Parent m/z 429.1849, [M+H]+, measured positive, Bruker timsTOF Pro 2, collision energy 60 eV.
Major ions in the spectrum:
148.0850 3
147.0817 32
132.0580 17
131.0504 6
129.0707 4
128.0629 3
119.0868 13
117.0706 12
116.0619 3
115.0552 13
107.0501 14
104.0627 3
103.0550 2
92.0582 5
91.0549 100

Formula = C23H28N2O4S
Smiles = COc1ccccc1C1(C(=O)NC2CCN(S(=O)(=O)c3ccc(C)cc3)CC2)CC1
